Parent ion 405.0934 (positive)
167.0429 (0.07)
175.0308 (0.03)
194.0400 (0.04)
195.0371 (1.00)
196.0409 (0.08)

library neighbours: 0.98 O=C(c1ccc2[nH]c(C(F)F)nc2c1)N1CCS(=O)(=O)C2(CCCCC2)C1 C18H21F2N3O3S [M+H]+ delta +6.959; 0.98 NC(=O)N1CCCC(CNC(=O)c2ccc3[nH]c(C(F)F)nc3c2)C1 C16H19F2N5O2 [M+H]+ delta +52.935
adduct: [M+H]+
neutral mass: 404.0852
candidate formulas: C12H20ClF6N2O2P (+1.5 ppm), C13H21N6O3PS2 (+1.7 ppm), C19H15ClF2N4O2 (+2.4 ppm); 231 CHNOPSFCl formulas within 10 ppm
formula: C19H15ClF2N4O2
smiles: O=C(NC1CCN(c2cccc(Cl)c2)C1=O)c1ccc2[nH]c(C(F)F)nc2c1
instrument: Bruker timsTOF Pro 2
collision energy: 40 eV
ccs: 201.2
